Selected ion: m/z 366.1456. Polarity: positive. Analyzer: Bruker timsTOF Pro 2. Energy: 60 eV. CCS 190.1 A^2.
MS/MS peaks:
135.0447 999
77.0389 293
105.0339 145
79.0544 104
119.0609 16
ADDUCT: [M+H]+
NEUTRAL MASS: 365.1376
FORMULA: C20H19N3O4
GROUPS: amide; benzene ring
SMILES: O=C(CCCc1nc(-c2ccccc2)no1)NCc1ccc2c(c1)OCO2
